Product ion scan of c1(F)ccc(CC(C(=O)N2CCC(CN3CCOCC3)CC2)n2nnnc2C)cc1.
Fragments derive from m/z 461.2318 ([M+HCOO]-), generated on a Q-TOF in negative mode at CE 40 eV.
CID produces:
109.0425:10 109.0474:50[C7H6F-] 134.0402:100[C8H5FN-]
